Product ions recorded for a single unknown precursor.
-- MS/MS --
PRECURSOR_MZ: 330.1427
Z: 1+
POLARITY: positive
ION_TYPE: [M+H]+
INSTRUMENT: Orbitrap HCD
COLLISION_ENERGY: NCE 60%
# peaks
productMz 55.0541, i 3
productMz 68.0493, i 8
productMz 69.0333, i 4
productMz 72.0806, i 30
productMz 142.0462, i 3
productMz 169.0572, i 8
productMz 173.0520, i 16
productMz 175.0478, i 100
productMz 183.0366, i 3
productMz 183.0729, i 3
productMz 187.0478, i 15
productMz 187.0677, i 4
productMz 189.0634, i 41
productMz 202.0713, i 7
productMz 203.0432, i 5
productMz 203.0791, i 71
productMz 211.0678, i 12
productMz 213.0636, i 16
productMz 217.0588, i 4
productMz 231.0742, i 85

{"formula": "C15H18F3N3O2", "smiles": "O=C(C1CN(c2cccc(C(F)(F)F)n2)CCO1)N1CCCC1"}
